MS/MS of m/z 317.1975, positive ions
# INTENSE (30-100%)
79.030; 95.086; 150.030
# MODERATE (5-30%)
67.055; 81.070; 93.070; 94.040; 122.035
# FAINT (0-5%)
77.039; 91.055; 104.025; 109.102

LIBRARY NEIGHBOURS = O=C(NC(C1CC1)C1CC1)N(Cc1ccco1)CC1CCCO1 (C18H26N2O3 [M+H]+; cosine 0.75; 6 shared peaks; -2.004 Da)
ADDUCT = [M+H]+
NEUTRAL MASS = 316.1899
FORMULA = C17H24N4O2
FRAGMENTS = 150.030 C6H4N3O2+; 95.086 C7H11+; 81.070 C6H9+; 79.030 C4H3N2+; 67.055 C5H7+
RDBE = 8
SMILES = CC(C)C1N(C(=O)c2nccnc2C(N)=O)CC12CCCCC2
NAME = 3-[1-(propan-2-yl)-2-azaspiro[3.5]nonane-2-carbonyl]pyrazine-2-carboxamide
INSTRUMENT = Bruker timsTOF Pro 2
COLLISION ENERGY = 60 eV
CCS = 176.7
